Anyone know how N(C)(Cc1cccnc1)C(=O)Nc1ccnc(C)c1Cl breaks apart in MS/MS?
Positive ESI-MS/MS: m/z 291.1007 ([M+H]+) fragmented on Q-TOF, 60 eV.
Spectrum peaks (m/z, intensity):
M/Z	Relative	assignment
65.039	24
78.034	8	C5H4N+
80.049	12	C5H6N+
92.050	100	C6H6N+
94.065	9	C6H8N+
99.995	11
105.045	21	C6H5N2+
124.990	7	C5H2ClN2+
133.040	11	C7H5N2O+
134.047	7
169.017	66	C7H6ClN2O+
Collision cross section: 164.9
